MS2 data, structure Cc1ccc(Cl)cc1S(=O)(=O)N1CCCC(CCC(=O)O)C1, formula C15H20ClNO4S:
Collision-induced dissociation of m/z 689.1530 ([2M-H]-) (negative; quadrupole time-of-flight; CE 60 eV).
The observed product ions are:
strong (>30%): 300.083 [C14H19ClNO2S-] 344.073 [C15H19ClNO4S-]
medium (5-30%): 188.978 [C7H6ClO2S-] 203.990 [C7H7ClNO2S-]
weak (<5%): 203.986
Ion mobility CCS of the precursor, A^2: 242.3
